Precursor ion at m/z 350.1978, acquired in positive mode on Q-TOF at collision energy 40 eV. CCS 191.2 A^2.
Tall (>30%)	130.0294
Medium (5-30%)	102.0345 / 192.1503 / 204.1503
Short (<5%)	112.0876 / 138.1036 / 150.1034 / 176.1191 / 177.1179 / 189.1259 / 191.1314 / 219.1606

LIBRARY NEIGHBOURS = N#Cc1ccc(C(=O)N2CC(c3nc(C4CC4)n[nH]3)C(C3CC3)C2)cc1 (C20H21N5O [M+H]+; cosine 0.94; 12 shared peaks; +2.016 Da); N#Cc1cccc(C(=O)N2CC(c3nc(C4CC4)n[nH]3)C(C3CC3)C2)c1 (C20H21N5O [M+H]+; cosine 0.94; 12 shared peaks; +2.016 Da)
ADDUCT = [M+H]+
FORMULA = C20H23N5O
FRAGMENTS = 192.1503 C11H18N3+, 130.0294 C8H4NO+, 102.0345 C7H4N+
SMILES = CC(C)c1n[nH]c(C2CN(C(=O)c3ccc(C#N)cc3)CC2C2CC2)n1
NAME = 4-[(3R,4R)-3-cyclopropyl-4-[3-(propan-2-yl)-1H-1,2,4-triazol-5-yl]pyrrolidine-1-carbonyl]benzonitrile
